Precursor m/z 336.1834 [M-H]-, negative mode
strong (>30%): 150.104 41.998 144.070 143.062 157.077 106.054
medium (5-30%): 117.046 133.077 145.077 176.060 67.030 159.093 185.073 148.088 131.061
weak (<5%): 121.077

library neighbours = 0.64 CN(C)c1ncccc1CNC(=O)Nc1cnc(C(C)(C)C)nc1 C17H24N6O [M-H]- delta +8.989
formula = C19H23N5O
rdbe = 11
smiles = CCc1nc2ccccc2n1CC(=O)N1CCCCC1c1ncc[nH]1
instrument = Orbitrap ID-X
collision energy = NCE 60%
